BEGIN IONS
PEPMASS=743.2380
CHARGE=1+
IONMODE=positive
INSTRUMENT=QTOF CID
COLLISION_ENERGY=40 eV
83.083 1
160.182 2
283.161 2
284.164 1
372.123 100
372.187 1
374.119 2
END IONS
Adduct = [2M+H]+
Formula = C15H21N3O6S
Smiles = CS(=O)(=O)N1CCC(N(CC(=O)O)C(=O)COc2cccnc2)CC1
